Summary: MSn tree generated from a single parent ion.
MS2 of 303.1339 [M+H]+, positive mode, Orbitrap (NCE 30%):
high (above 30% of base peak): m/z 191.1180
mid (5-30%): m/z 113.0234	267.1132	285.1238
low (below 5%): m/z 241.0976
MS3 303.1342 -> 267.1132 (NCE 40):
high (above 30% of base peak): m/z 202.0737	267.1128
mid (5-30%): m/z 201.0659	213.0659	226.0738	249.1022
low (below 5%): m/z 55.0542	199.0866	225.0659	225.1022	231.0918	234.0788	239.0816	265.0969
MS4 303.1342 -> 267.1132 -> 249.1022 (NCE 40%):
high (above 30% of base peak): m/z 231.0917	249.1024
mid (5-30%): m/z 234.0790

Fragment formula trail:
C16H19N2O4+ -(H4O2)-> C16H15N2O2+ -(H2O)-> C16H13N2O+
1. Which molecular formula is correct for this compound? C16H18N2O4
2. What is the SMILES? N1(c2cccc(NC(=O)C3(C(=O)O)CC3)c2)CCCCC1=O
